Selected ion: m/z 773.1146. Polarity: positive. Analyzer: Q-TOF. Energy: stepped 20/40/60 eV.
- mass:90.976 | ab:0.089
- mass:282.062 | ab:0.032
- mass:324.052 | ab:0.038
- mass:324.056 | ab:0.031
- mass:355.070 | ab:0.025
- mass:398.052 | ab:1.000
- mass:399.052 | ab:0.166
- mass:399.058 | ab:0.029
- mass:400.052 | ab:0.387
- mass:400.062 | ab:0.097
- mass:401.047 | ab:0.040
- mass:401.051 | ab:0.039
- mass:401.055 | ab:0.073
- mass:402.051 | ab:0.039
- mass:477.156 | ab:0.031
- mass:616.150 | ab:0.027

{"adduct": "[2M+Na]+", "neutral_mass": "375.0620", "formula": "C15H16ClF2N3O2S", "smiles": "O=S(=O)(c1cnn(CC(F)F)c1)N(Cc1ccc(Cl)cc1)C1CC1", "name": "N-[(4-chlorophenyl)methyl]-N-cyclopropyl-1-(2,2-difluoroethyl)-1H-pyrazole-4-sulfonamide"}
